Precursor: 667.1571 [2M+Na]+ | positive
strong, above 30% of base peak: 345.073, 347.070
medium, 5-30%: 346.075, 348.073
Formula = C14H15ClN4O3
Instrument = Bruker timsTOF Pro 2
Collision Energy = 20 eV
Ccs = 242.3
